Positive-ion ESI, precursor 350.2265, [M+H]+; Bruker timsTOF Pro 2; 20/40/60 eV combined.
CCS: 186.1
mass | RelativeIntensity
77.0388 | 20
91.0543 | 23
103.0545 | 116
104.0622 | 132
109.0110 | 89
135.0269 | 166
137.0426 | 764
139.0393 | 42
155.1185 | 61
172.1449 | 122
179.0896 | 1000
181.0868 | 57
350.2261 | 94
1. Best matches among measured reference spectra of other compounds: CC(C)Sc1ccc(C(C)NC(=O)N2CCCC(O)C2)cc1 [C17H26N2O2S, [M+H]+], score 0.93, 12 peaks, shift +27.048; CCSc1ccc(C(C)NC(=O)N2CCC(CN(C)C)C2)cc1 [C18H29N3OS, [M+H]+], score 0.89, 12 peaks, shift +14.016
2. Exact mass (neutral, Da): 349.2188
3. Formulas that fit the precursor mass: C19H31N3OS (+1.3 ppm), C16H29F6N (-3.4 ppm), C16H35N3OS2 (-8.4 ppm); 21 CHNOPSFCl formulas within 10 ppm
4. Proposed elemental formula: C19H31N3OS
5. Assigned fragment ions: 179.0896 C11H15S+; 172.1449 C8H18N3O+; 137.0426 C8H9S+; 135.0269 C8H7S+; 104.0622 C8H8+
6. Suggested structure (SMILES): CC(C)Sc1ccc(C(C)NC(=O)N2CCC(CN(C)C)C2)cc1
